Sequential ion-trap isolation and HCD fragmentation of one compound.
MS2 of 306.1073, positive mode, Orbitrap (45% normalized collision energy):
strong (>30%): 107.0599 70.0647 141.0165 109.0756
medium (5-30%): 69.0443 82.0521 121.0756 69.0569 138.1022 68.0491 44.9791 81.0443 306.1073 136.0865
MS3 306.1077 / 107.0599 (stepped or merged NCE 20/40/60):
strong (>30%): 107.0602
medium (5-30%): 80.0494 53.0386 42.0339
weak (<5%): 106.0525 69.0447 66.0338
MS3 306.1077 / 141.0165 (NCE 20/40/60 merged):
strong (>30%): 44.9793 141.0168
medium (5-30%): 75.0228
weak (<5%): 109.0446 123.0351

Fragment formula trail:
C15H17FN3OS+, minus C9H10FNOS gives C6H7N2+
C15H17FN3OS+, minus C8H11N3O gives C7H6FS+
Adduct	[M+H]+
Formula	C15H16FN3OS
Smiles	C1C(Cn2ccnc2)CN1C(=O)CSc1ccc(F)cc1
Name	2-[(4-fluorophenyl)sulfanyl]-1-{3-[(1H-imidazol-1-yl)methyl]azetidin-1-yl}ethan-1-one
